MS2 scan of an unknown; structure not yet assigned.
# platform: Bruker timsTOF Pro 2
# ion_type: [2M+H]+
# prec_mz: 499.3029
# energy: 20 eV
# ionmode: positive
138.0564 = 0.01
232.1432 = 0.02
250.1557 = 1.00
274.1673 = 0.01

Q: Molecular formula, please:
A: C13H19N3O2
Q: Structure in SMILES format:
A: Cc1cc(CCC(=O)N2CC3CCC3(N)C2)no1
